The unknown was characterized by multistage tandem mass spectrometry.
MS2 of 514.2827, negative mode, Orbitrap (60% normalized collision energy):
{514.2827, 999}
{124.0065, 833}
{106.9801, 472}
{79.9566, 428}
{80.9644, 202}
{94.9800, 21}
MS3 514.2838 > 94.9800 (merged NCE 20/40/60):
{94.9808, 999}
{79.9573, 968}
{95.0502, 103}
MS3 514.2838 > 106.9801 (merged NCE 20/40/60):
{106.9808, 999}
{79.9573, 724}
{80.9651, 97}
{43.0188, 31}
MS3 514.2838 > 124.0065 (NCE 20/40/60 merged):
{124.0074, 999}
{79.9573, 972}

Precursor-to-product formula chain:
C26H44NO7S- -(C25H41NO4)-> CH3O3S-
C26H44NO7S- -(C24H41NO4)-> C2H3O3S-
C26H44NO7S- -(C24H38O4)-> C2H6NO3S-
How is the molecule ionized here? [M-H]-
Assigned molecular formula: C26H45NO7S
Compound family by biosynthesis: Terpenoids / Steroids / Cholane steroids
Write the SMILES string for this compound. CC(CCC(=O)NCCS(=O)(=O)O)C1CCC2C3C(O)CC4CC(O)CCC4(C)C3CC(O)C12C
